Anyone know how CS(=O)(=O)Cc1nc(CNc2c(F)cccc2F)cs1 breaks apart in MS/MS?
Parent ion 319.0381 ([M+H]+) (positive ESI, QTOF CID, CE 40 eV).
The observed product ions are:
over 30%:
111.014 [C5H5NS+]
5 to 30%:
110.006 [C5H4NS+], 126.001, 189.999 [C6H8NO2S2+]
up to 5%:
70.995, 84.003
